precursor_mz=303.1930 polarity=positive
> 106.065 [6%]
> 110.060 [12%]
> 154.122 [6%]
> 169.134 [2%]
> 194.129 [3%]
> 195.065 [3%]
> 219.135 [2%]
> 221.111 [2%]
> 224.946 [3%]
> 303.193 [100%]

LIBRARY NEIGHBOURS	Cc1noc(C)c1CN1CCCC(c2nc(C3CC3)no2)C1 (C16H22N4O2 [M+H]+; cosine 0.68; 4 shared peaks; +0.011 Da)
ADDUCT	[M+H]+
CANDIDATE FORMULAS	C17H25F3O (-0.1 ppm), C7H24ClFN10 (-0.2 ppm), C15H22N6O (+0.7 ppm), C14H26F4O2 (-3.9 ppm); 8 CHNOPSFCl formulas within 5 ppm
FORMULA	C15H22N6O
PRECURSOR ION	C15H23N6O+
FRAGMENTS	154.122 C9H16NO+; 110.060 C6H8NO+; 106.065 C7H8N+
RDBE	8
SMILES	Cc1cc(NC2CCN(C3CCOCC3)C2)n2ncnc2n1
INSTRUMENT	Orbitrap ID-X
COLLISION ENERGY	NCE 20%
